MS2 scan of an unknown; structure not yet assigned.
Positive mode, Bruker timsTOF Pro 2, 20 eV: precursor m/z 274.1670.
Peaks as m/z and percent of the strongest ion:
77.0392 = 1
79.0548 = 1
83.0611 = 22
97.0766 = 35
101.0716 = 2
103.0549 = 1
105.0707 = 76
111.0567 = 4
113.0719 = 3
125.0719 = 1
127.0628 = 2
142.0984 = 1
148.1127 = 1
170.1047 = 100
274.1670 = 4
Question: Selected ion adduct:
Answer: [M+H]+
Question: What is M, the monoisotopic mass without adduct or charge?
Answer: 273.1590
Question: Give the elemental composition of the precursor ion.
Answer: C14H20N5O+
Question: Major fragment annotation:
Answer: 170.1047 C6H12N5O+; 105.0707 C8H9+
Question: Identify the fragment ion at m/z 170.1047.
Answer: C6H12N5O+
Question: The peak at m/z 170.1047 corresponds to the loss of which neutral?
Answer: C8H8
Question: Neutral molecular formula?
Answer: C14H19N5O
Question: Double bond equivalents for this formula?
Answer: 8
Question: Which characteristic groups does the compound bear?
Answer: amide; tertiary amine; benzene ring
Question: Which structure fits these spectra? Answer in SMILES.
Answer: CC(c1ccccc1)N(C)Cc1cn(CC(N)=O)nn1
Question: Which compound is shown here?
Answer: 2-(4-{[methyl(1-phenylethyl)amino]methyl}-1H-1,2,3-triazol-1-yl)acetamide
